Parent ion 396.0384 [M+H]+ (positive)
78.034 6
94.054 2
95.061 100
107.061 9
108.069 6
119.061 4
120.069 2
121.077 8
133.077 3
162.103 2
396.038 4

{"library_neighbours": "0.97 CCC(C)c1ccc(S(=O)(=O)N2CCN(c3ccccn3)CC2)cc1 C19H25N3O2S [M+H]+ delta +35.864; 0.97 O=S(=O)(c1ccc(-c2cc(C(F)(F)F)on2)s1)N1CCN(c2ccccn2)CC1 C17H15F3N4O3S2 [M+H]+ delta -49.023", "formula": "C16H18BrN3O2S", "fragments": "133.077 C8H9N2+, 121.077 C7H9N2+, 119.061 C7H7N2+, 108.069 C6H8N2+, 107.061 C6H7N2+, 95.061 C5H7N2+, 78.034 C5H4N+", "smiles": "Cc1cc(S(=O)(=O)N2CCN(c3ccccn3)CC2)ccc1Br", "instrument": "Bruker timsTOF Pro 2", "collision_energy": "40 eV", "ccs": "181.7"}
